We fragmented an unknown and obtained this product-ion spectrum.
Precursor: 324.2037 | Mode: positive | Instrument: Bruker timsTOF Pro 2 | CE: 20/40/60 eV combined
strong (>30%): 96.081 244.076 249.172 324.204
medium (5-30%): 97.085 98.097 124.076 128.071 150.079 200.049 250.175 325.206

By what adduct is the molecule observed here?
[M+H]+
What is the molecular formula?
C15H25N5O3
Proposed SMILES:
CCCn1[nH]ccc1=NC(=O)CN1CCC(C)(NCC(=O)O)C1
